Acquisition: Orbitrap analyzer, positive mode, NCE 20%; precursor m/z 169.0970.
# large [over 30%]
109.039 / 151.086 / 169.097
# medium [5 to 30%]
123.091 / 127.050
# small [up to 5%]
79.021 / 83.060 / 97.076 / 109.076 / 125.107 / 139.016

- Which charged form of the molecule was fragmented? [M+H]+
- Candidate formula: C8H12N2O2
- Assigned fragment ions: 151.086 C8H11N2O+; 127.050 C5H7N2O2+; 109.039 C5H5N2O+
- Neutral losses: H2O (water) to 151.086; C3H6 (propene) to 127.050
- 2D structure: OC(=O)c1cc(C)n(C(C)C)n1
